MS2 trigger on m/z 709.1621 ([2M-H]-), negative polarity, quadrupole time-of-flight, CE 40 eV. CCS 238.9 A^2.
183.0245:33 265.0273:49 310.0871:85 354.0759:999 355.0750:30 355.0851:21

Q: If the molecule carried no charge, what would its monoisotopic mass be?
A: 355.0838
Q: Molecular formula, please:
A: C14H17N3O6S
